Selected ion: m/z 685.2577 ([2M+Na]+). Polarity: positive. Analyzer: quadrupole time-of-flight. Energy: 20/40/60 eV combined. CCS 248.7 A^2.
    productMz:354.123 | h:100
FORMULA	C17H18FN3O3
